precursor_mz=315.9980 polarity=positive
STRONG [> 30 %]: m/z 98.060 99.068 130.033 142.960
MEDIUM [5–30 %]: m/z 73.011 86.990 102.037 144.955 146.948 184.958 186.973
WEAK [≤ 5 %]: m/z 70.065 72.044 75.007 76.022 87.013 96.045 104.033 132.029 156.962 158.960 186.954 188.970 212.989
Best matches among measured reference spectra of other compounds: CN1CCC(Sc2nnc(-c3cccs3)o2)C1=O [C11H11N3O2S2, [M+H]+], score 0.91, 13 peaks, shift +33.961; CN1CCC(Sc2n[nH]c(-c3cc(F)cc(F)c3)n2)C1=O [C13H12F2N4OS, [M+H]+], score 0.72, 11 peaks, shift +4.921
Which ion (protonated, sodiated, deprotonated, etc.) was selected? [M+H]+
Which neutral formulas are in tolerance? C8H11ClNO8P (-1.1 ppm), C11H10ClN3O2S2 (+1.4 ppm), C14H6FN3OS2 (-9.2 ppm); 69 CHNOPSFCl formulas within 10 ppm
Suggest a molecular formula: C11H10ClN3O2S2
How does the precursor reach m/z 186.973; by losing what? C5H7NOS
Key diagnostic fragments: 70.065 = pyrrolinium (proline/pyrrolidine immonium)
Please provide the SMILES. s1c(Cl)ccc1-c1nnc(SC2CCN(C)C2=O)o1
Which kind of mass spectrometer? Bruker timsTOF Pro 2
Collision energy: 40 eV
Collision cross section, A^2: 166.0
